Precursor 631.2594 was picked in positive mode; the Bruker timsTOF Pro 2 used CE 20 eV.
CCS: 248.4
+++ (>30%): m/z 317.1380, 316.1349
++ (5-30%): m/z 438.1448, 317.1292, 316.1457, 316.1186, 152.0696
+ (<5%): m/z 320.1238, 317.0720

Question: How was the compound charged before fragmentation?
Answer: [2M+H]+
Question: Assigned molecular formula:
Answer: C18H18FNO3
Question: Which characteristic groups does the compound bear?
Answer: amide, phenol, benzene ring, aryl fluoride
Question: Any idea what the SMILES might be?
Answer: c1(CC(=O)NC2CCCOc3c(F)cccc32)cccc(O)c1
